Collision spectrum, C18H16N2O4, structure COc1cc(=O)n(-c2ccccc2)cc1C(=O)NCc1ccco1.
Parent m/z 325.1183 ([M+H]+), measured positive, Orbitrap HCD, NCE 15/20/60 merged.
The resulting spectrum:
INTENSE: m/z 325.1182
MODERATE: m/z 245.0923, 81.0334, 213.0662, 202.0865
FAINT: m/z 170.0602, 257.0921, 53.0385, 200.0708, 146.0600, 228.0653, 95.0490
